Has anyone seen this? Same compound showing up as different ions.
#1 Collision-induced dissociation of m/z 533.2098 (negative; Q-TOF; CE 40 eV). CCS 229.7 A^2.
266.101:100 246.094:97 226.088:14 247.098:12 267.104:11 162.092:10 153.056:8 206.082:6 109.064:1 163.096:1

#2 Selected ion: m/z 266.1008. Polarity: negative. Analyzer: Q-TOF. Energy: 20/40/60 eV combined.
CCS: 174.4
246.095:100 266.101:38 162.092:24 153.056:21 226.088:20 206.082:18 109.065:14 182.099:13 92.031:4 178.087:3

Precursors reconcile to 267.1085 from 533.2098 as [2M-H]-; 267.1081 from 266.1008 as [M-H]-.
{"formula": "C11H16F3NO3", "fragments": "from the [2M-H]- precursor, 266.101 C11H15F3NO3-; 206.082 C11H12NO3-; 162.092 C10H12NO-; 153.056 C8H9O3-", "smiles": "C1(C(=O)O)CCCC(C(=O)N(C)CC(F)(F)F)C1"}
